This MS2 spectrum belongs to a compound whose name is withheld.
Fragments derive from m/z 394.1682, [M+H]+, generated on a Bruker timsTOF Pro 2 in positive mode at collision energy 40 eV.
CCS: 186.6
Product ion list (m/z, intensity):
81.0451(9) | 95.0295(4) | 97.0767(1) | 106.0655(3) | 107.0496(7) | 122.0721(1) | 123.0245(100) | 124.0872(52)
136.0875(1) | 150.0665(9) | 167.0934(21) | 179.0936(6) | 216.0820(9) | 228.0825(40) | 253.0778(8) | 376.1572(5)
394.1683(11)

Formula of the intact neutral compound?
C21H20FN5O2
Best-matching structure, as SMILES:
O=C(Nc1ccc(CNC(=O)N2CCn3cncc3C2)cc1)c1ccc(F)cc1
Name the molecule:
N-{[4-(4-fluorobenzamido)phenyl]methyl}-5H,6H,7H,8H-imidazo[1,5-a]pyrazine-7-carboxamide
